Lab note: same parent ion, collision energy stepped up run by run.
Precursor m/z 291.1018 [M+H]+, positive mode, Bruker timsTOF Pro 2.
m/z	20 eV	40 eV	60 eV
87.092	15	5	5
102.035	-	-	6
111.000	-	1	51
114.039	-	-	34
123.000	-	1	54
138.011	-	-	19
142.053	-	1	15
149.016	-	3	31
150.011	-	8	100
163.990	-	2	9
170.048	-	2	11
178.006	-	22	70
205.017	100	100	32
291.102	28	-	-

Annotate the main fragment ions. 205.017 C10H6ClN2O+, 142.053 C9H6N2+, 111.000 C6H4Cl+, 87.092 C4H11N2+
MolecularFormula: C14H15ClN4O
What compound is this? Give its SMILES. NC1CCN(C(=O)c2c[nH]nc2-c2ccccc2Cl)C1
